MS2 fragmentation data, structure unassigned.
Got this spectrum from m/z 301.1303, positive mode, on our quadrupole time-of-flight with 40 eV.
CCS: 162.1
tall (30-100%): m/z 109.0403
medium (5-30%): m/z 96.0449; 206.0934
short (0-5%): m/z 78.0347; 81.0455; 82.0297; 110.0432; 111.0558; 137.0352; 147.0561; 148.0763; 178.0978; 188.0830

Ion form [M+H]+; neutral M computed as 301.1303 - 1.0073 = 300.1230.
Against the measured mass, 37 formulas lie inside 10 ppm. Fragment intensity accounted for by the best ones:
C12H17FN4O4 -1.2 ppm, 100%
C15H16N4O3 +2.6 ppm, 100%
C13H21N2O4P -2.9 ppm, 100%
C10H17ClN8O +5.5 ppm, 97%
Equal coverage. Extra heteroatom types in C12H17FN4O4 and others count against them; C15H16N4O3 stands (+2.6 ppm, RDBE 10).
Can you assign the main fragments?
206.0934 C10H12N3O2+, loss of C5H5NO
188.0830 C10H10N3O+, loss of C5H7NO2
111.0558 C5H7N2O+, loss of C10H10N2O2
109.0403 C5H5N2O+, loss of C10H12N2O2
96.0449 C5H6NO+, loss of C10H11N3O2
82.0297 C4H4NO+, loss of C11H13N3O2
78.0347 C5H4N+, loss of C10H13N3O3
Fragment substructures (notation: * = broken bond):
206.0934 *C1CCN(C(=O)c2ccnc(OC)n2)C1
111.0558 *c1ccnc(OC)n1
109.0403 *c1ccnc(OC)n1
96.0449 *Oc1ccccn1
The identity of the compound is COc1nccc(C(=O)N2CCC(Oc3ccccn3)C2)n1, formula C15H16N4O3.
